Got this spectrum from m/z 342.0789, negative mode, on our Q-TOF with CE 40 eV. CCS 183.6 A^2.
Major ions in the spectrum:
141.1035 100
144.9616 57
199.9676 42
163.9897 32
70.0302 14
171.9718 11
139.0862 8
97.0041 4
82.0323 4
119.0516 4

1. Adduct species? [M-H]-
2. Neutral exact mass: 343.0854
3. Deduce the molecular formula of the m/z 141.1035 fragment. C7H13N2O-
4. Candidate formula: C15H19Cl2N3O2
5. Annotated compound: N-[(3,4-dichlorophenyl)methyl]-3-oxo-4-(propan-2-yl)piperazine-1-carboxamide
6. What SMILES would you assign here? CC(C)N1CCN(C(=O)NCc2ccc(Cl)c(Cl)c2)CC1=O
